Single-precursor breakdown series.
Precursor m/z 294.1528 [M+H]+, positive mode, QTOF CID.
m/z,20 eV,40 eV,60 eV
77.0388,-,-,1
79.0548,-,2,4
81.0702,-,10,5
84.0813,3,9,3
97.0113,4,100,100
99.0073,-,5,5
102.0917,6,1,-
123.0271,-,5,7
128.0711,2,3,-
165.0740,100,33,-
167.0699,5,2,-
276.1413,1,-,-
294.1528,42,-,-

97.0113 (C5H5S+) becomes the base peak at high energy, while 165.0740 (C10H13S+) holds that role at low energy.
FRAGMENTS: 165.0740 C10H13S+, 97.0113 C5H5S+, 81.0702 C6H9+
FORMULA: C16H23NO2S
SMILES: O=C(N1CCC(O)CC1)C1(c2cccs2)CCCCC1
